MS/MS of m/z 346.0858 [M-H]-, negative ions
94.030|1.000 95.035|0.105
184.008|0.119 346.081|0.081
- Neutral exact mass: 347.0940
- Which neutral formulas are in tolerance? C16H17N3O4S (-2.6 ppm), C10H16F3N3O7 (-2.8 ppm), C13H18ClF4NO3 (+5.6 ppm); 87 CHNOPSFCl formulas within 10 ppm
- Candidate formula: C16H17N3O4S
- Annotate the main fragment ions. 184.008 C7H6NO3S-, 94.030 C5H4NO-
- Groups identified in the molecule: amide, sulfonamide, benzene ring, pyridine, pyrrolidine
- Any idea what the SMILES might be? NC(=O)c1cccc(S(=O)(=O)N2CCC(Oc3cccnc3)C2)c1
- Instrument: Bruker timsTOF Pro 2
- Energy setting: 20 eV
- CCS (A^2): 174.0
